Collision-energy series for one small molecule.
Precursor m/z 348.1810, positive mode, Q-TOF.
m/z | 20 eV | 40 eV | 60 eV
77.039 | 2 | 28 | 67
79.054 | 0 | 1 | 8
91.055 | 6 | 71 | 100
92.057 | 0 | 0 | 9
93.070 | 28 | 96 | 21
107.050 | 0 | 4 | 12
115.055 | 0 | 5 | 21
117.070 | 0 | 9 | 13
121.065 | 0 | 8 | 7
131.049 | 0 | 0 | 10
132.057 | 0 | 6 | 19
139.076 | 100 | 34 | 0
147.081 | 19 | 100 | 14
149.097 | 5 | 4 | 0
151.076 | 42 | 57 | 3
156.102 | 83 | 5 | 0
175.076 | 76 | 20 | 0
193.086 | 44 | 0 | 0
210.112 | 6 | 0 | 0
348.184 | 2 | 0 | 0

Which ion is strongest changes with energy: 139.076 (C8H11O2+) at the low end, 91.055 (C7H7+) at the high end.
1. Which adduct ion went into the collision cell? [M+H]+
2. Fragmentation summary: 193.086 C11H13O3+; 175.076 C11H11O2+; 156.102 C8H14NO2+; 151.076 C9H11O2+; 147.081 C10H11O+; 139.076 C8H11O2+; 132.057 C9H8O+; 117.070 C9H9+
3. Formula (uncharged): C19H25NO5
4. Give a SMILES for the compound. COc1cccc(C(C)(CC(=O)O)NC(=O)C2CC23CCOCC3)c1
5. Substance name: 3-(3-methoxyphenyl)-3-({6-oxaspiro[2.5]octan-1-yl}formamido)butanoic acid
